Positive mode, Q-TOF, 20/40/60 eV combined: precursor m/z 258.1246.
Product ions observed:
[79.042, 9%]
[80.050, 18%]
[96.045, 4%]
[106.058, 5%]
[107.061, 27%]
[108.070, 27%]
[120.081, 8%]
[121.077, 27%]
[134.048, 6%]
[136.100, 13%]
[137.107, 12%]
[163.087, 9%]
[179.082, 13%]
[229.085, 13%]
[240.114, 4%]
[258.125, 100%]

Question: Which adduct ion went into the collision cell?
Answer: [M+H]+
Question: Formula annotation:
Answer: C14H15N3O2
Question: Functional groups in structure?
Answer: amide, phenol, pyridine
Question: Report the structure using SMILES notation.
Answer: CCC(NC(=O)c1ncccc1O)c1ccncc1
